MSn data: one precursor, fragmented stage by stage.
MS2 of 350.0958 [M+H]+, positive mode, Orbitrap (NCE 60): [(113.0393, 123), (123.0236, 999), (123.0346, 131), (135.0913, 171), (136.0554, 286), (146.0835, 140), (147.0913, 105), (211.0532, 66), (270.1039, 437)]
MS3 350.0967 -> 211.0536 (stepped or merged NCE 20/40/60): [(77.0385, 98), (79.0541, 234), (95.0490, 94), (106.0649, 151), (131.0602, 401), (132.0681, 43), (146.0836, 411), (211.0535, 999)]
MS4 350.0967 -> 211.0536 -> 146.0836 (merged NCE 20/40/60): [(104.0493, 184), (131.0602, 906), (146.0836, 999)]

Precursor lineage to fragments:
C16H17FN3O3S+ -(C7H6FNO)-> C9H11N2O2S+ -(HO2S)-> C9H10N2+
1. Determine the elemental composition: C16H16FN3O3S
2. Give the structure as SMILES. Cc1cc2c(cc1NC(=O)c1cccc(F)c1)N(C)S(=O)(=O)N2C
